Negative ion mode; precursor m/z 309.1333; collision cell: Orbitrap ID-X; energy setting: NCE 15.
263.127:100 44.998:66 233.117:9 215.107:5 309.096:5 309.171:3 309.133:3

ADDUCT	[M+HCOO]-
FORMULA	C15H20O4
FRAGMENTS	263.127 C15H19O4-; 233.117 C14H17O3-; 44.998 CHO2-
